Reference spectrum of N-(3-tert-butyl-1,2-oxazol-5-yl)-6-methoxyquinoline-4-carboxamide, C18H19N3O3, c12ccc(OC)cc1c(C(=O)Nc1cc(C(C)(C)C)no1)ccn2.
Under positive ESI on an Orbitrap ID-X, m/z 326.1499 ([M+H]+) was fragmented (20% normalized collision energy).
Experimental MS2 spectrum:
326.1499 [1.00] C18H20N3O3+,
270.0876 [0.12] C14H12N3O3+,
243.0764 [0.10],
229.0611 [0.05],
225.0662 [0.03],
204.0655 [0.13],
203.0815 [0.77] C11H11N2O2+,
200.0706 [0.15],
185.0710 [0.12] C11H9N2O+,
57.0698 [0.32] C4H9+
